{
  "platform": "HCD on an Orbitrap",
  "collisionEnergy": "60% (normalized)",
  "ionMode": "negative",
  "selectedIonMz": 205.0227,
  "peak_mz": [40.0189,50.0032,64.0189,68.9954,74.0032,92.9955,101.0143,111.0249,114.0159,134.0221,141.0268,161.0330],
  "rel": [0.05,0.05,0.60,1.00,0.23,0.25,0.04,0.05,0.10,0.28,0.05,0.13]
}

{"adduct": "[M-H]-", "formula": "C7H5F3N2O2", "smiles": "Nc1nccc(C(F)(F)F)c1C(=O)O", "name": "2-AMINO-4-(TRIFLUOROMETHYL)NICOTINIC ACID"}
